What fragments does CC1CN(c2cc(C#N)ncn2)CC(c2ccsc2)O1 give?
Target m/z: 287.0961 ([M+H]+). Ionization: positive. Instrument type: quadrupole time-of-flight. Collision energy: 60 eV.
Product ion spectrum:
67.0296 95
79.0298 21
80.0498 53
92.0373 29
94.0404 100
106.0405 33
107.0609 60
109.0109 24
117.0452 16
121.0512 24
133.0509 17
134.0718 46
CCS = 172.0
